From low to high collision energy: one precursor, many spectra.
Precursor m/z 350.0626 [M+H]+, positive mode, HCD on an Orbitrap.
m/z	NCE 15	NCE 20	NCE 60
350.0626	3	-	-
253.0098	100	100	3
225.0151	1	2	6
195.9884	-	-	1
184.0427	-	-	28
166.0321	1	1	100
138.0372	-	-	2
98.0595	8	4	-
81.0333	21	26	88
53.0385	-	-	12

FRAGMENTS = 253.0098 C10H9N2O2S2+; 81.0333 C5H5O+; 53.0385 C4H5+
FORMULA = C15H15N3O3S2
SMILES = Cc1sc2nc(SCC(=O)NCc3ccco3)[nH]c(=O)c2c1C
NAME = 2-[(5,6-dimethyl-4-oxo-3,4-dihydrothieno[2,3-d]pyrimidin-2-yl)sulfanyl]-N-(2-furylmethyl)acetamide
